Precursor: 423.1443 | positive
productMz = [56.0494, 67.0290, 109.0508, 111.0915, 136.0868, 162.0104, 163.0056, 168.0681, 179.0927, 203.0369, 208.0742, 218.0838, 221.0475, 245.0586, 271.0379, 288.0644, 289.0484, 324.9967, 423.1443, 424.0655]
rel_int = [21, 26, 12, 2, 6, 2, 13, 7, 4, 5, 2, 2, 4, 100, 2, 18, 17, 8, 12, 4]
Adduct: [M+H]+
Candidate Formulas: C20H19ClN8O (0.0 ppm), C25H18N4O3 (-2.1 ppm), C20H21F3N4OS (-4.2 ppm); 110 CHNOPSFCl formulas within 5 ppm
Formula: C20H19ClN8O
Precursor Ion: C20H20ClN8O+
Smiles: Cc1nn(C)c(C)c1C=NNC(=O)c1nc2nc(-c3ccc(Cl)cc3)cc(C)n2n1
Instrument: Orbitrap ID-X, MSn scans merged into one pseudo-MS2
Collision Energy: stepped or merged NCE 20/30/40/60
